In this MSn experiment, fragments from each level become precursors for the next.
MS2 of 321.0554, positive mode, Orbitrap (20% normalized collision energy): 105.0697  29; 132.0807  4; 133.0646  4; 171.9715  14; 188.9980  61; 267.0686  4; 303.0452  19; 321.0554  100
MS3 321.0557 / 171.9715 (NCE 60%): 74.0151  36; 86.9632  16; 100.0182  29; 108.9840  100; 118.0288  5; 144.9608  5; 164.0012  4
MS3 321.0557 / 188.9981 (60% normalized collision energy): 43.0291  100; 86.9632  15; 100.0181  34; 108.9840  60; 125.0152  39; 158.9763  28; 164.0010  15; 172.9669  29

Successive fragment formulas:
C16H15Cl2N2O+, minus C9H11NO gives C7H4Cl2N+
C16H15Cl2N2O+, minus C9H8O gives C7H7Cl2N2+
1. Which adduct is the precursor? [M+H]+
2. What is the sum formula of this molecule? C16H14Cl2N2O
3. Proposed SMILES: Clc1cccc(C=NNC(=O)CCc2ccccc2)c1Cl
